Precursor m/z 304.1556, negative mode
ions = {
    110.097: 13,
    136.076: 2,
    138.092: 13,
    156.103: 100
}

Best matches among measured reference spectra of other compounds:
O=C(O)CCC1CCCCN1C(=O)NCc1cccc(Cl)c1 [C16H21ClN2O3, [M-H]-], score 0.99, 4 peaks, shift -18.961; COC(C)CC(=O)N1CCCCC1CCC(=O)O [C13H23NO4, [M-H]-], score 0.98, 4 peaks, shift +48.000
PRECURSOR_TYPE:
[M-H]-
Elemental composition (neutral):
C17H23NO4
Top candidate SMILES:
COc1cccc(CC(=O)N2CCCCC2CCC(=O)O)c1
Which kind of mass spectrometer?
Bruker timsTOF Pro 2
Energy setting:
40 eV
CCS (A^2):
248.4
